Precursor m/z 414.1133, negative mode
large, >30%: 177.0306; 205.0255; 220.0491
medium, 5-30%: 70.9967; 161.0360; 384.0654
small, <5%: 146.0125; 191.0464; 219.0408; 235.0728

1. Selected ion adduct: [M-H]-
2. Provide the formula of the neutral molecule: C20H21N3O5S
3. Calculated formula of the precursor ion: C20H20N3O5S-
4. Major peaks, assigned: 384.0654 C18H14N3O5S-; 235.0728 C11H11N2O4-; 219.0408 C10H7N2O4-
5. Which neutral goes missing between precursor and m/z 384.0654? C2H6
6. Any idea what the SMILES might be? CNC(=O)c1cc(OC)c(OC)cc1NC(=O)c1sc(-c2ccc(C)o2)nc1C
7. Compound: N-[4,5-dimethoxy-2-(methylcarbamoyl)phenyl]-4-methyl-2-(5-methylfuran-2-yl)-1,3-thiazole-5-carboxamide
8. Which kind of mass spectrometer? Bruker timsTOF Pro 2
9. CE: 40 eV
10. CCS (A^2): 207.6
